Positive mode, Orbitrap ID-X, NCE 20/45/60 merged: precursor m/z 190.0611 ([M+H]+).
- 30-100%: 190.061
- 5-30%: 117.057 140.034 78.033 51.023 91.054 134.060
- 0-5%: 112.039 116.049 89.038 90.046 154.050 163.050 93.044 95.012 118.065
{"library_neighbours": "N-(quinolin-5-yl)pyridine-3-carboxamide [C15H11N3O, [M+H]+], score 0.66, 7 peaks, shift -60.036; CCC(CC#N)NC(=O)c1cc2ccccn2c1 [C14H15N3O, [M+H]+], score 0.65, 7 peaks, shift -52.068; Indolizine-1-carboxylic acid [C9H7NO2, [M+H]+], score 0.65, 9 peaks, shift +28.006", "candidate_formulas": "C9H7N3O2 (0.0 ppm), C6H11ClF3N (+3.2 ppm), C4H10F3N3S (-4.9 ppm)", "formula": "C9H7N3O2", "precursor_ion": "C9H8N3O2+", "fragments": "78.033 C5H4N+", "smiles": "O=C(O)c1ccc(-n2cccn2)nc1"}
